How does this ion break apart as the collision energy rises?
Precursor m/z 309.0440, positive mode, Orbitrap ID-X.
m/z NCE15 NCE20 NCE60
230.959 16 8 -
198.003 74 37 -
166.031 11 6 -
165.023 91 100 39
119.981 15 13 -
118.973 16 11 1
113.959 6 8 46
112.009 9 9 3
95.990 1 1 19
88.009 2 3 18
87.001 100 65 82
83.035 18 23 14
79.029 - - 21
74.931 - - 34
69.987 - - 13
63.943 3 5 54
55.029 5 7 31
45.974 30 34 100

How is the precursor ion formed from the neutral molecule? [M+H]+
Give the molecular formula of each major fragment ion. 95.990 C4H2NS+; 83.035 C2H3N4+; 79.029 C4H3N2+
Provide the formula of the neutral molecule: C8H8N10S2
Putative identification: 3,6-bis[(1-methyl-1H-tetraazol-5-yl)sulfanyl]pyridazine
Write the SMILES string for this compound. Cn1nnnc1Sc1ccc(Sc2nnnn2C)nn1
